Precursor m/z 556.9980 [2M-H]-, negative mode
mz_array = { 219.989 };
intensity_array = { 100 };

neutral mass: 279.0024
formula: C12H9NO3S2
rdbe: 9
instrument: Bruker timsTOF Pro 2
collision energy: 60 eV
ccs: 211.2
